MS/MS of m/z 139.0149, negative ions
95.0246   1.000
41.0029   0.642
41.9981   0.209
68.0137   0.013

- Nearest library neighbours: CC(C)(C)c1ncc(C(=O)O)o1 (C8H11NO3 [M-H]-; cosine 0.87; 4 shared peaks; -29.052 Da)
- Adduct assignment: [M-H]-
- Molecular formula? C5H4N2O3
- Best-matching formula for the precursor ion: C5H3N2O3-
- For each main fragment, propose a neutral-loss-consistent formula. 95.0246 C4H3N2O-, 41.9981 CNO-
- Telltale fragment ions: 41.9981 = cyanate
- Best-matching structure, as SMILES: O=C(O)c1cnc[nH]c1=O
- Which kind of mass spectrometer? Orbitrap ID-X
- Collision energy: NCE 60%
